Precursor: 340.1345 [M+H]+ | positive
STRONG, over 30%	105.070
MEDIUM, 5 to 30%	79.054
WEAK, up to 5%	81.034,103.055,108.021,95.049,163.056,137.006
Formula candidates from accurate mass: C20H18FNO3 (+0.4 ppm), C17H23Cl2N3 (+0.9 ppm), C10H19F2N7O2S (-4.9 ppm); 30 CHNOPSFCl formulas within 5 ppm. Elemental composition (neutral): C20H18FNO3. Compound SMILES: c1cc(C)ccc1CNC(=O)c1ccc(COc2ccc(F)cc2)o1. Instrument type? Orbitrap ID-X. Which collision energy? NCE 60.
